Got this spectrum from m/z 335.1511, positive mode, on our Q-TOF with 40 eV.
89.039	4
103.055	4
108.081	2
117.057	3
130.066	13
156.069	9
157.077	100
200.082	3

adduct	[M+H]+
formula	C19H18N4O2
fragments	157.077 C10H9N2+, 156.069 C10H8N2+, 89.039 C7H5+
groups	amide; benzene ring; pyrazole
name	N-(3-methylphenyl)-N'-{[3-(1H-pyrazol-1-yl)phenyl]methyl}ethanediamide
smiles	Cc1cccc(NC(=O)C(=O)NCc2cccc(-n3cccn3)c2)c1
